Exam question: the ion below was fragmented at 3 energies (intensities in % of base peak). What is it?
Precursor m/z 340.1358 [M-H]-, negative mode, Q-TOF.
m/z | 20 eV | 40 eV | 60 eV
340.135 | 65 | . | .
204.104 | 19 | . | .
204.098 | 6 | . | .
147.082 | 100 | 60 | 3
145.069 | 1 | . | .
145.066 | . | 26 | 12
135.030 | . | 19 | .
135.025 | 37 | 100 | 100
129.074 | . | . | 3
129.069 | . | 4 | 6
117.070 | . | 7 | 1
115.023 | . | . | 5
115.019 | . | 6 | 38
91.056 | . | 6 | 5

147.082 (C10H11O-) is most intense at low collision energy but is overtaken by 135.025 (C8H4FO-) at high collision energy.
1. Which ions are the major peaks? 147.082 C10H11O-, 145.066 C10H9O-, 135.025 C8H4FO-, 115.019 C8H3O-
2. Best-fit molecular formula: C20H20FNO3
3. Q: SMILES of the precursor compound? Cc1ccc(CC(CO)CNC(=O)c2cc3cc(F)ccc3o2)cc1
